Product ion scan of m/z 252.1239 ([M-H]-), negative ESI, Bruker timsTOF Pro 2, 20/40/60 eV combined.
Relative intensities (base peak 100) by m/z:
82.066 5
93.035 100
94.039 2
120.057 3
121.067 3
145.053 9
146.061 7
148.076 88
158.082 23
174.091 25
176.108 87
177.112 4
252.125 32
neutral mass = 253.1314
precursor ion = C13H18NO4-
fragments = 176.108 C11H14NO-; 148.076 C9H10NO-; 93.035 C6H5O-
formula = C13H19NO4
rdbe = 5
groups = carboxylic acid; amide; methoxy; pyrrolidine
smiles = COCC1(C(=O)O)CCCN1C(=O)C=C1CCC1
